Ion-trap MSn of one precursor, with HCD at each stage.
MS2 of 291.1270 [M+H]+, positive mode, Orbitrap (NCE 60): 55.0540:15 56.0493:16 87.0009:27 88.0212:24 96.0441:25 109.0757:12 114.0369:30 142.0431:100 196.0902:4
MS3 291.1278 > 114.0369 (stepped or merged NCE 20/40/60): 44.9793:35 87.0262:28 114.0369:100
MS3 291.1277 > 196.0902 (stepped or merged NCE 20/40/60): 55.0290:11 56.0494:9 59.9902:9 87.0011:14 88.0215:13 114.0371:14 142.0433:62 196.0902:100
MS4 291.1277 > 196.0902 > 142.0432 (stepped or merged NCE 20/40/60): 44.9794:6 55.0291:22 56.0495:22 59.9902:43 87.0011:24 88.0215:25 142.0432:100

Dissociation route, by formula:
C14H19N4OS+ -(C5H5NO)-> C9H14N3S+ -(C4H6)-> C5H8N3S+
Molecular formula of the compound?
C14H18N4OS
Enter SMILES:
CCc1nsc(N2CCC(Oc3ccccn3)CC2)n1
